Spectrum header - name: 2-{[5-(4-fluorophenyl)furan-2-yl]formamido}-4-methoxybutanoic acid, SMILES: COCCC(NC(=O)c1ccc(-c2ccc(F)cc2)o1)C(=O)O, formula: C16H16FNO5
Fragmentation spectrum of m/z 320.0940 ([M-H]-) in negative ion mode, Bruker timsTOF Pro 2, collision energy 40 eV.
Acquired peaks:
over 30% | 161.040 [C10H6FO-]	160.032
5 to 30% | 276.106 [C15H15FNO3-]	189.036 [C11H6FO2-]	187.019	163.056 [C10H8FO-]	162.036	141.035 [C10H5O-]	119.030
up to 5% | 217.054	188.029 [C11H5FO2-]	137.042	132.037 [C9H5F-]	95.029 [C6H4F-]
